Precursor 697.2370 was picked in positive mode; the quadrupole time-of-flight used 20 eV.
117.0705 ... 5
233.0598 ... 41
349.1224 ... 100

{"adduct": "[2M+H]+", "formula": "C17H20N2O4S", "smiles": "CN(C(=O)c1coc(S(=O)(=O)N(C)C)c1)C1CCc2ccccc21"}
